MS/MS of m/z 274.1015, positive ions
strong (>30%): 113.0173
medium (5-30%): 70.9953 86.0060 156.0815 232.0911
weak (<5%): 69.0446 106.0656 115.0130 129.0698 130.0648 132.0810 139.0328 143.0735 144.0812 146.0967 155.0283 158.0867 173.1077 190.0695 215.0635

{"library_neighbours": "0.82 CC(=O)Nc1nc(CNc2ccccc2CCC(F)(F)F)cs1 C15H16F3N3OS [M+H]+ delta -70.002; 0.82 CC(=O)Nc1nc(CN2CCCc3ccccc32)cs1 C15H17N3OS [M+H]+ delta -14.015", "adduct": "[M+H-CH3OH]+", "formula": "C15H19N3O2S", "rdbe": "8", "smiles": "COC(C)c1cccc(NCc2csc(NC(C)=O)n2)c1", "instrument": "Bruker timsTOF Pro 2", "collision_energy": "40 eV", "ccs": "161.6"}
